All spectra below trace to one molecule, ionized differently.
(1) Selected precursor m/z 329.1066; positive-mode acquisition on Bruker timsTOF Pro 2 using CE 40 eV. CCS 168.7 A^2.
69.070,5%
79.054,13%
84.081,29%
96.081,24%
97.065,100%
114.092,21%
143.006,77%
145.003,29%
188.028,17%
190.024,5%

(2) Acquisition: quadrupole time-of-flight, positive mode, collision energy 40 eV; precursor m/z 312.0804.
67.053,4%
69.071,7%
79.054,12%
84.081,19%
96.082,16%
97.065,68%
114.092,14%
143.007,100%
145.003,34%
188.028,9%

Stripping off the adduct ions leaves 328.0993 from 329.1066 as [M+H]+; 328.0997 from 312.0804 as [M+H-NH3]+.
{"formula": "C15H18ClFN2O3", "fragments": "from the [M+H-NH3]+ precursor, 143.007 C7H5ClF+; 114.092 C6H12NO+; 97.065 C6H9O+; 96.082 C6H10N+; 84.081 C5H10N+", "smiles": "NC(=O)C1(CNC(=O)Cc2c(F)cccc2Cl)CCOCC1"}
